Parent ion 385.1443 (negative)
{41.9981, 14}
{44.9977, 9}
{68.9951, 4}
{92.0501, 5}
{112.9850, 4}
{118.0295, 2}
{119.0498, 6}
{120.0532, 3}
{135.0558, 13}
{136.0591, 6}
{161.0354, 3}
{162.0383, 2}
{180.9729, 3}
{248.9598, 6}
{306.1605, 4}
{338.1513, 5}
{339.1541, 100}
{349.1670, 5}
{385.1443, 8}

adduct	[M+Cl]-
neutral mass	350.1743
formula	C20H22N4O2
groups	amide; urea; benzene ring; indole
smiles	CC(NC(=O)C(Cc1c[nH]c2ccccc12)NC(N)=O)c1ccccc1
instrument	Orbitrap ID-X
collision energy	NCE 15/20/60 merged
